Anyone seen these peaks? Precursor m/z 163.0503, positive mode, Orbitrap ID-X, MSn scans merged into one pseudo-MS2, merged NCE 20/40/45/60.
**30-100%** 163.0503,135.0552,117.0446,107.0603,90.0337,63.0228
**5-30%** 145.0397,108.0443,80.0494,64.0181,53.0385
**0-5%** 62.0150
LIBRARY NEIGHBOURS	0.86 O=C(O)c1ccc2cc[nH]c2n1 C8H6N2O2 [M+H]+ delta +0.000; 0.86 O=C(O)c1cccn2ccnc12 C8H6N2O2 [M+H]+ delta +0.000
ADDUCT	[M+H]+
NEUTRAL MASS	162.0429
FORMULA	C8H6N2O2
SMILES	n1cn2cccc2cc1C(=O)O
